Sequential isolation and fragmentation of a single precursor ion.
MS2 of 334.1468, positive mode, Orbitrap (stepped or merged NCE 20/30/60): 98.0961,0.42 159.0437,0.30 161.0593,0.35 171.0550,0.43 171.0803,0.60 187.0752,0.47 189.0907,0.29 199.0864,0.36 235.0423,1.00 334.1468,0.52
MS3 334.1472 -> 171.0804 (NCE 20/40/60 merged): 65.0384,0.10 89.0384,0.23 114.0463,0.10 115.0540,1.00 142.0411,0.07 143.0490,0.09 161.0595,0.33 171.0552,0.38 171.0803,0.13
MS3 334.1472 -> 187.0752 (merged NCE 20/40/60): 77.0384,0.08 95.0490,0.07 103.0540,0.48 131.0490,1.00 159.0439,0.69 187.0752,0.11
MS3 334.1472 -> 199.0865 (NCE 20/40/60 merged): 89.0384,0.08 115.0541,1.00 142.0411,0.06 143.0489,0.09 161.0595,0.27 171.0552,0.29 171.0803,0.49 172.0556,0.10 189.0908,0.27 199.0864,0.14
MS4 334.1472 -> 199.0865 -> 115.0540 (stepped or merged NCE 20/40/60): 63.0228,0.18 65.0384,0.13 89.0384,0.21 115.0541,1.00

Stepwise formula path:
C18H24NO3S+ -(C6H13NO2S)-> C12H11O+
1. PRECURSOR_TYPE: [M+H]+
2. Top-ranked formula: C18H23NO3S
3. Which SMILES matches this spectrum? CCOc1ccc2cc(S(=O)(=O)N3CCCCCC3)ccc2c1
4. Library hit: 1-(6-ethoxynaphthalen-2-yl)sulfonylazepane
